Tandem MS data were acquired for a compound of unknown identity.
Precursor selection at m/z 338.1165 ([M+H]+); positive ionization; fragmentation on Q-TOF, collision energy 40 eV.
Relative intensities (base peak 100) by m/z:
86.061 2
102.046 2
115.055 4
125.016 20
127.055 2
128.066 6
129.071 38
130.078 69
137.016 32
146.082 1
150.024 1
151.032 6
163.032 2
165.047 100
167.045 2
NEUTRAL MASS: 337.1081
PRECURSOR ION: C17H21ClNO4+
FRAGMENTS: 165.047 C10H10Cl+; 151.032 C9H8Cl+; 137.016 C8H6Cl+; 130.078 C10H10+; 129.071 C10H9+; 125.016 C7H6Cl+; 115.055 C9H7+
DIAGNOSTIC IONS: 125.016 = chlorobenzyl
FORMULA: C17H20ClNO4
RDBE: 8
GROUPS: carboxylic acid, amide, benzene ring, morpholine, aryl chloride
SMILES: O=C(O)CC1CN(C(=O)C2(c3cccc(Cl)c3)CCC2)CCO1
